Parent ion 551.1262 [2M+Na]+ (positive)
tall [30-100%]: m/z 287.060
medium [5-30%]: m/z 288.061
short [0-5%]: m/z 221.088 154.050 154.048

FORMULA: C11H12N4O2S
INSTRUMENT: Bruker timsTOF Pro 2
COLLISION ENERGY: 20 eV
CCS: 225.8
